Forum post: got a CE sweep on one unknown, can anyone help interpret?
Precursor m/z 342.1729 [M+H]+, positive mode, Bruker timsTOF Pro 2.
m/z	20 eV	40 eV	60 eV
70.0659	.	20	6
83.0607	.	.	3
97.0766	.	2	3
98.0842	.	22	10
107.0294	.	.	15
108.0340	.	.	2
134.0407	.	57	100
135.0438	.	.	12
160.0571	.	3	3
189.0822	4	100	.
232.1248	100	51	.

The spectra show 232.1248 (C13H15FN3+) as the strongest signal at low energy, with 134.0407 (C8H5FN+) taking its place at high energy.
Formula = C18H20FN5O
Smiles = CN1CCN(Cc2ccc(C#N)c(F)c2)CC1c1nc(C2CC2)no1
